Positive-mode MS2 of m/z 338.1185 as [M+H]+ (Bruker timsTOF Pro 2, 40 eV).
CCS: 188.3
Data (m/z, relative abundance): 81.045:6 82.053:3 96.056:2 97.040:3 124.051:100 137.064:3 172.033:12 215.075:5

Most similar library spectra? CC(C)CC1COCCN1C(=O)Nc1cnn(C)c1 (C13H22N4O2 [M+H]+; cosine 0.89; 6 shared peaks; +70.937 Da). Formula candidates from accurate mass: C15H17ClFN5O (+2.0 ppm), C14H17FN5O2P (+2.5 ppm), C15H16F5NO2 (+3.3 ppm), C15H20ClN5S (-4.7 ppm), C12H23N3O4S2 (-5.3 ppm); 66 CHNOPSFCl formulas within 10 ppm. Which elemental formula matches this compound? C15H17ClFN5O. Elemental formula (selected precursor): C15H18ClFN5O+. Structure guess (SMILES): Cn1cc(NC(=O)N2CCN(c3ccc(F)cc3Cl)CC2)cn1.
